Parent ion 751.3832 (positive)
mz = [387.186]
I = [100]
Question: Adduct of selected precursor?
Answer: [2M+Na]+
Question: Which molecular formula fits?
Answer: C20H26F2N2O2
Question: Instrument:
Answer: Bruker timsTOF Pro 2
Question: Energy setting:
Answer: 20 eV
Question: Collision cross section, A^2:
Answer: 264.4
